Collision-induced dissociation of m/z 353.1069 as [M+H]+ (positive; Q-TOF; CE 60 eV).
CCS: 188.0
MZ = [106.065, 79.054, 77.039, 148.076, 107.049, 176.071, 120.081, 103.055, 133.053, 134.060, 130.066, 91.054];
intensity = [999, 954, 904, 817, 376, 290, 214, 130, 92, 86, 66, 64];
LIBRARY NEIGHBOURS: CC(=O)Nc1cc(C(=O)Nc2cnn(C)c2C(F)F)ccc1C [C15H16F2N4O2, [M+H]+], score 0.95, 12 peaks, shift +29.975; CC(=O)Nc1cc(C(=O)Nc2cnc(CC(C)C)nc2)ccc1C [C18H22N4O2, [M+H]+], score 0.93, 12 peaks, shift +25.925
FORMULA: C18H16N4O2S
FRAGMENTS: 176.071 C10H10NO2+, 148.076 C9H10NO+, 134.060 C8H8NO+, 120.081 C8H10N+, 106.065 C7H8N+, 103.055 C8H7+, 79.054 C6H7+, 77.039 C6H5+
NAME: 3-acetamido-4-methyl-N-(3-phenyl-1,2,4-thiadiazol-5-yl)benzamide
SMILES: CC(=O)Nc1cc(C(=O)Nc2nc(-c3ccccc3)ns2)ccc1C
